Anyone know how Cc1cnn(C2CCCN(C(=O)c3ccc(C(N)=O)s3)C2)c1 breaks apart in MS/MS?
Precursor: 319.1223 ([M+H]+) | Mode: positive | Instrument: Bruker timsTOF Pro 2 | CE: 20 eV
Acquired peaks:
**Dominant (over 30%)** 153.9963 [C6H4NO2S+]; 237.0699 [C11H13N2O2S+]; 319.1231 [C15H19N4O2S+]
**Intermediate (5 to 30%)** 170.0602; 192.1135 [C10H14N3O+]; 239.0652; 302.0962 [C15H16N3O2S+]
**Minor (up to 5%)** 84.0805 [C5H10N+]; 155.9924
